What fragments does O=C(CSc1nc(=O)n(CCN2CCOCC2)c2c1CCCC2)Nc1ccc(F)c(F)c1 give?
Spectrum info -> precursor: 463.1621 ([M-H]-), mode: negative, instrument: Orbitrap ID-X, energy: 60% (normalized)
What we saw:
Intense [30-100%]: m/z 128.0309 179.0274 181.0430 294.1270
Moderate [5-30%]: m/z 41.9980 46.9955 147.0556 153.0260 180.0353 192.0352 195.0585 207.0584 221.0744 262.1548 276.0942 292.1109 302.1099 306.1270 308.1424 389.1780
